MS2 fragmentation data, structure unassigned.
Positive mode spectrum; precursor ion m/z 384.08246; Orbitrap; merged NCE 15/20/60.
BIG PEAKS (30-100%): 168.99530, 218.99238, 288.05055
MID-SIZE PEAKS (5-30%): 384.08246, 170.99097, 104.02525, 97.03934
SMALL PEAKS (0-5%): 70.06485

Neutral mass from [M+H]+: 384.08246 - 1.0073 = 383.0752 Da.
Accurate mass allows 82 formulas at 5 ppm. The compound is C16H15F2N3O4S (+0.1 ppm, 10 rings plus double bonds).
Peak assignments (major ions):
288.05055 C12H12F2NO3S+, loss of C4H4N2O
218.99238 C8H5F2O3S+, loss of C8H11N3O
170.99097 C7H4FO2S+, loss of C9H12FN3O2
168.99530 C7H5O3S+, loss of C9H11F2N3O
97.03934 C4H5N2O+, loss of C12H11F2NO3S
Fragment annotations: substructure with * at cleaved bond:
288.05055 *C1CCN(C(=O)c2ccccc2S(=O)(=O)C(F)F)C1
218.99238 *C(=O)c1ccccc1S(=O)(=O)C(F)F
168.99530 *C(=O)c1ccccc1S(*)(=O)=O
97.03934 *Oc1cccnn1
Match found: C16H15F2N3O4S / O=C(c1ccccc1S(=O)(=O)C(F)F)N1CCC(Oc2cccnn2)C1
